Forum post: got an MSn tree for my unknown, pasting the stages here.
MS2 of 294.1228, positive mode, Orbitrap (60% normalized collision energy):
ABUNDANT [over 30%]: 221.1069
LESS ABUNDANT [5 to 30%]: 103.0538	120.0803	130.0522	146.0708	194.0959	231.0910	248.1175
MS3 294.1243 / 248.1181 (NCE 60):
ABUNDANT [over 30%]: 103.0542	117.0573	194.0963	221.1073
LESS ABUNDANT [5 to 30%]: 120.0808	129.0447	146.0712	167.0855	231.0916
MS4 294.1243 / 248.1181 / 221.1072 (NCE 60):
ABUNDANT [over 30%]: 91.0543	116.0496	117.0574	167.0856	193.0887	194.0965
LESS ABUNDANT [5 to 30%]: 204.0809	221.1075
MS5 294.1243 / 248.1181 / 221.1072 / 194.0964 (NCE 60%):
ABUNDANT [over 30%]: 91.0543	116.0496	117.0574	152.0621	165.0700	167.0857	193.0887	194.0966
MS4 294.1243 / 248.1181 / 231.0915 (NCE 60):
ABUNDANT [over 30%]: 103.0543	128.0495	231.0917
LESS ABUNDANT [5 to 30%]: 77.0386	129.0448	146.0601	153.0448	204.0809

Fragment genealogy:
C17H16N3O2+, minus CH2O2 gives C16H14N3+, minus CHN gives C15H13N2+, minus CHN gives C14H12N+
C17H16N3O2+, minus CH2O2 gives C16H14N3+, minus H3N gives C16H11N2+
By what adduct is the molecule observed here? [M+H]+
Which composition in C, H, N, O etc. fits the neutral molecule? C17H15N3O2
Library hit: 3-phenyl-2-[(quinazolin-4-yl)amino]propanoicacid
SMILES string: O=C(O)C(Cc1ccccc1)Nc1ncnc2ccccc12
